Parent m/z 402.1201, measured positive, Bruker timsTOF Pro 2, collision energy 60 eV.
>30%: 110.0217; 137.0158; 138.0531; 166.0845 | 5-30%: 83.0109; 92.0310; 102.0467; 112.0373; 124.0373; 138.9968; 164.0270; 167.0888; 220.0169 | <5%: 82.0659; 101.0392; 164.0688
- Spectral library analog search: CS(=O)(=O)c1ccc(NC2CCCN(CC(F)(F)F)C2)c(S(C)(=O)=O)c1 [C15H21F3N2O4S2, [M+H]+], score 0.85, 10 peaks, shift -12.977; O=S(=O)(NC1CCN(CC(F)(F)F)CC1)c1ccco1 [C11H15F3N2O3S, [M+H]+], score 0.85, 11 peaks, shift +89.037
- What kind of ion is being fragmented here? [M+H]+
- Possible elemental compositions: C16H24ClF3NO3P (-1.5 ppm), C18H19ClF3N3O2 (+2.6 ppm), C24H14F3N3 (-2.9 ppm), C26H15N3O2 (-9.0 ppm), C22H13F2N5O (+10.0 ppm); 163 CHNOPSFCl formulas within 10 ppm
- What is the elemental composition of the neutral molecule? C18H19ClF3N3O2
- Main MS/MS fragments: 166.0845 C7H11F3N+, 138.0531 C5H7F3N+, 110.0217 C3H3F3N+
- Translate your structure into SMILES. O=C(Cc1coc(-c2ccc(Cl)cc2)n1)NC1CCCN(CC(F)(F)F)C1
